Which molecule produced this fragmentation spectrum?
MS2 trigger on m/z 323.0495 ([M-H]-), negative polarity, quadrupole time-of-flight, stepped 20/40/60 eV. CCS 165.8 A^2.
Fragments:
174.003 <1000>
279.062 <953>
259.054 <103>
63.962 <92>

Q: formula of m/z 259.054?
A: C13H11N2O2S-
Q: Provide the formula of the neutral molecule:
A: C14H13FN2O4S
Q: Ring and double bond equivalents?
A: 9
Q: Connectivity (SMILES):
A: CC(NS(=O)(=O)c1ccc(F)c(C(=O)O)c1)c1ccccn1
